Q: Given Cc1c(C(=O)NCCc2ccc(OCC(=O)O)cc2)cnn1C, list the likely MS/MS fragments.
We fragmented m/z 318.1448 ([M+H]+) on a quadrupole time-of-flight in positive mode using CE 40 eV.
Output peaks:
123.0558 : 1000 C6H7N2O+
121.0654 : 237 C8H9O+
97.0763 : 177 C5H9N2+
105.0704 : 151 C8H9+
179.0707 : 122 C10H11O3+
133.0654 : 121 C9H9O+
103.0546 : 88 C8H7+
120.0575 : 81 C6H6N3+
140.0822 : 53 C6H10N3O+
96.0685 : 52 C5H8N2+
77.0388 : 30 C6H5+
